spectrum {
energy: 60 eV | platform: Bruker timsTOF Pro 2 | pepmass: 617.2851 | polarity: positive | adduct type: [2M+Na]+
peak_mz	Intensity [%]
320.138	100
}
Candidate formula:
C17H19N3O2
